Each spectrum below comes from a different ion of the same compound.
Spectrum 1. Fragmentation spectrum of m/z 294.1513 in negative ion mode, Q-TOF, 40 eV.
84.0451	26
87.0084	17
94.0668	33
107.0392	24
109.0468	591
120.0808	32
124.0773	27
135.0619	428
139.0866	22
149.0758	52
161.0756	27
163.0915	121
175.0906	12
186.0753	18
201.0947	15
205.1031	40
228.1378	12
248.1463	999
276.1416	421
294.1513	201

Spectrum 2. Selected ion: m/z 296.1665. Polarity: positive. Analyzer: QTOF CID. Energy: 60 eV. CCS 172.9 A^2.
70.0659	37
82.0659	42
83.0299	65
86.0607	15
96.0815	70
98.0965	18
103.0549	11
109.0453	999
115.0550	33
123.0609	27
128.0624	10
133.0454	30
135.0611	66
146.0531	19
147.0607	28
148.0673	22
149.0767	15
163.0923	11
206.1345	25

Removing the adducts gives 295.1586 from 294.1513 as [M-H]-; 295.1592 from 296.1665 as [M+H]+.
Neutral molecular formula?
C16H22FNO3
Peak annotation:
from the [M+H]+ precursor, 135.0611 C9H8F+; 109.0453 C7H6F+; 96.0815 C6H10N+; 82.0659 C5H8N+; 70.0659 C4H8N+
Proposed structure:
CC(O)(CN1CCC(Cc2ccc(F)cc2)CC1)C(=O)O
